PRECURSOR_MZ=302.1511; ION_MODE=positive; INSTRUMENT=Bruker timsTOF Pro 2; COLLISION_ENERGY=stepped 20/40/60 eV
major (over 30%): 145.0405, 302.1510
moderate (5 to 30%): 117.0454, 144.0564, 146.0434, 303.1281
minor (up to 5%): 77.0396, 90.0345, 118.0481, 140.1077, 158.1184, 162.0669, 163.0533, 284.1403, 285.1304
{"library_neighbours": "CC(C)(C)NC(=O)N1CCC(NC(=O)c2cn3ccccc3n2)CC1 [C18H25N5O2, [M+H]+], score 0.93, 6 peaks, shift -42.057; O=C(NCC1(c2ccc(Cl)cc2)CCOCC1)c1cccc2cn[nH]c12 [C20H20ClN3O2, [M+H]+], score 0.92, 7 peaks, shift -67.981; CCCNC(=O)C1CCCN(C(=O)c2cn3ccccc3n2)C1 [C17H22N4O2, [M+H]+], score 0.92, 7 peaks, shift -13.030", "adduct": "[M+H]+", "candidate_formulas": "C11H22F3N3OS (+0.8 ppm), C16H19N3O3 (+3.9 ppm), C11H25FNO5P (-5.4 ppm), C11H25F2N3S2 (-6.6 ppm); 30 CHNOPSFCl formulas within 10 ppm", "formula": "C16H19N3O3", "smiles": "O=C(NC1CC(O)C12CCOCC2)c1c[nH]c2cccnc12"}
